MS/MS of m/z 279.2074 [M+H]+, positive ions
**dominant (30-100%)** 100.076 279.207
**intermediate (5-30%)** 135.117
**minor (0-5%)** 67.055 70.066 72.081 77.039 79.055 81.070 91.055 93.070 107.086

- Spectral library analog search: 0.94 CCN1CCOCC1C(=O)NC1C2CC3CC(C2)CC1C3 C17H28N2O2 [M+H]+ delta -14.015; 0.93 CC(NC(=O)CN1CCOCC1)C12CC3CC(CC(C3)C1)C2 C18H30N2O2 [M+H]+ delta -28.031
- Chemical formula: C16H26N2O2
- Top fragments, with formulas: 135.117 C10H15+, 100.076 C5H10NO+, 93.070 C7H9+, 70.066 C4H8N+
- Which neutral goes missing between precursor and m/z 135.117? C6H12N2O2
- How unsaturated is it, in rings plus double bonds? 5
- Inferred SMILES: O1CCN(CC(=O)NC2C3CC4CC(C3)CC2C4)CC1
- Instrument: Bruker timsTOF Pro 2
- Collision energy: stepped 20/40/60 eV
- Collision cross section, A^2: 175.3
